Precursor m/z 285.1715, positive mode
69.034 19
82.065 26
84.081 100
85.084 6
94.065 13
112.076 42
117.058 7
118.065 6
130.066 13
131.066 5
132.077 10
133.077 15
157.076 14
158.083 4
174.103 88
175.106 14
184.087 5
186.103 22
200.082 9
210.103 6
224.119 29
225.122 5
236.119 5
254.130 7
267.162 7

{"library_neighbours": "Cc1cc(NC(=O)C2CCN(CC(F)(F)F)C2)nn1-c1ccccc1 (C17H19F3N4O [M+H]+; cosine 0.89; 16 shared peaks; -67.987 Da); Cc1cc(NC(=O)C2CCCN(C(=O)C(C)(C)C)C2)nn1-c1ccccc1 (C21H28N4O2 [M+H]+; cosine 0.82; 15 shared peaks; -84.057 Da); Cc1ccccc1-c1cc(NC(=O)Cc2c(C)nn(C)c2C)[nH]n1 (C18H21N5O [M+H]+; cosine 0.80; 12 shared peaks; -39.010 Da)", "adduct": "[M+H]+", "candidate_formulas": "C16H20N4O (+1.8 ppm), C13H21FN4O2 (-2.2 ppm), C8H24N6O3S (+4.1 ppm), C12H26ClFN2O2 (-8.7 ppm); 16 CHNOPSFCl formulas within 10 ppm", "formula": "C16H20N4O", "groups": "amide; tertiary amine; benzene ring; pyrrolidine; pyrazole", "smiles": "Cc1cc(NC(=O)C2CCN(C)C2)nn1-c1ccccc1", "instrument": "Bruker timsTOF Pro 2", "collision_energy": "40 eV", "ccs": "172.1"}
